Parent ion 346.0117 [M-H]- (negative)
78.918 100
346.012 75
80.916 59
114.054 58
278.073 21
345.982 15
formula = C13H18BrNO3S
fragments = 78.918 Br-
diagnostic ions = 78.918 = bromide
smiles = COc1ccc(Br)c(S(=O)(=O)NCC2(C)CCC2)c1
instrument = Bruker timsTOF Pro 2
collision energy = stepped 20/40/60 eV
ccs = 170.1
